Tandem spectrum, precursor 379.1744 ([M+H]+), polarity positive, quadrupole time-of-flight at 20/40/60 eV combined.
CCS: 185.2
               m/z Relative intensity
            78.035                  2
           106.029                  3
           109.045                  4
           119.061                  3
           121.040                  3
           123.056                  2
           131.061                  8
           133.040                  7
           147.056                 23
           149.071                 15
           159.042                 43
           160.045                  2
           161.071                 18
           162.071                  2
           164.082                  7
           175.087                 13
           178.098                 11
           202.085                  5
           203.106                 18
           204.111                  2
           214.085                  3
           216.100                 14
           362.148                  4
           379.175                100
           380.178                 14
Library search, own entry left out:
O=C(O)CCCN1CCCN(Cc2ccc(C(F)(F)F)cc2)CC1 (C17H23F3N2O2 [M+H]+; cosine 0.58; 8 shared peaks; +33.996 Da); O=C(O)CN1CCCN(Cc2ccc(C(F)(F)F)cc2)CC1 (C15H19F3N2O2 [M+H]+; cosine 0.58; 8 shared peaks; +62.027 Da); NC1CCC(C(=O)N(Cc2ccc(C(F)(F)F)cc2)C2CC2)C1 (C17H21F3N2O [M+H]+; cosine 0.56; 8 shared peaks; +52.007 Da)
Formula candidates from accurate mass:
C19H21F3N4O (+1.0 ppm), C18H32Cl2N2S (+2.1 ppm), C17H27FO8 (-5.0 ppm), C12H24FN8O3P (-5.8 ppm), C16H25ClF2N4O2 (+9.8 ppm); 86 CHNOPSFCl formulas within 10 ppm
What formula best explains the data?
C19H21F3N4O
Exercise: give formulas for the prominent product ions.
216.100 C11H13F3N+, 178.098 C9H12N3O+, 175.087 C10H11N2O+, 161.071 C9H9N2O+, 159.042 C8H6F3+, 149.071 C8H9N2O+, 147.056 C8H7N2O+, 131.061 C8H7N2+
Inferred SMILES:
NC(=O)c1cccnc1N1CCCN(Cc2ccc(C(F)(F)F)cc2)CC1
